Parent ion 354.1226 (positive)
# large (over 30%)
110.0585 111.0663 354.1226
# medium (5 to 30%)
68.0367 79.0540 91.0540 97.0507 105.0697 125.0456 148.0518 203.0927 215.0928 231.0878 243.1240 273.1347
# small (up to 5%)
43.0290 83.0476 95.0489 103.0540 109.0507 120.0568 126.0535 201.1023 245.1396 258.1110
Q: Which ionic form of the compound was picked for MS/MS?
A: [M+H]+
Q: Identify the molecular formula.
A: C14H19N5O4S
Q: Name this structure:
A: Gefapixant
Q: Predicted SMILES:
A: COc1cc(C(C)C)c(Oc2cnc(N)nc2N)cc1S(N)(=O)=O
Q: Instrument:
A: Orbitrap ID-X
Q: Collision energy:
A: NCE 20/45/60 merged
